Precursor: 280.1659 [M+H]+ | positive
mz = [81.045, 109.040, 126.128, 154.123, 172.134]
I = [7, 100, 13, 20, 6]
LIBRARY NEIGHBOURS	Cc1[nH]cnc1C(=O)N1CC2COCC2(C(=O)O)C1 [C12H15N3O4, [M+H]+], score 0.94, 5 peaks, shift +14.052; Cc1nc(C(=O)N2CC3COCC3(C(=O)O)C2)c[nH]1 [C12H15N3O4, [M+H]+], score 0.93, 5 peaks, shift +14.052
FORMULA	C14H21N3O3
SMILES	Cc1nc(C(=O)N2CCCC(C(C)(C)C(=O)O)C2)c[nH]1
INSTRUMENT	Bruker timsTOF Pro 2
COLLISION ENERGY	40 eV
CCS	164.7
